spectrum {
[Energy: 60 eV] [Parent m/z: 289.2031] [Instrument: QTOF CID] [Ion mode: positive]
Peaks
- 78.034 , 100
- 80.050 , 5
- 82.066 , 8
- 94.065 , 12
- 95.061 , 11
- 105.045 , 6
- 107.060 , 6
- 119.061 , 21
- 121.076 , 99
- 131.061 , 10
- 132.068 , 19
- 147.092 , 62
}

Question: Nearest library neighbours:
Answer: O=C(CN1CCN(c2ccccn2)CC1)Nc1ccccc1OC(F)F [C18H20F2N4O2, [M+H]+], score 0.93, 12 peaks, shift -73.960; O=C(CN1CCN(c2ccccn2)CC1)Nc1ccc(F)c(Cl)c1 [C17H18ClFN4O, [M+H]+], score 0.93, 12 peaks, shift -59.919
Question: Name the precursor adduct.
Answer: [M+H]+
Question: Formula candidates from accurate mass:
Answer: C16H24N4O (+2.8 ppm), C14H29N2O2P (-2.9 ppm), C16H32S2 (+4.4 ppm), C15H28O5 (+7.5 ppm); 9 CHNOPSFCl formulas within 10 ppm
Question: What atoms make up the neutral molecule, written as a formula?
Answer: C16H24N4O
Question: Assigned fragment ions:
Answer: 147.092 C9H11N2+, 132.068 C8H8N2+, 121.076 C7H9N2+, 119.061 C7H7N2+, 78.034 C5H4N+
Question: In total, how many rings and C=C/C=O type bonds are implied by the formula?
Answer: 7
Question: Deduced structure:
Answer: O=C(CN1CCN(c2ccccn2)CC1)NC1CCCC1
